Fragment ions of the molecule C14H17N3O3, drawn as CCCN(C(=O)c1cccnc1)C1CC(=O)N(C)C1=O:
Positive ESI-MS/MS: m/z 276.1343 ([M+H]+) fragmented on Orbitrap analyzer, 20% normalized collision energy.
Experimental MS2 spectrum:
{"mz": [106.029, 108.044, 112.039, 125.107, 165.102, 169.097, 276.134], "y": [100, 2, 2, 11, 8, 2, 52]}
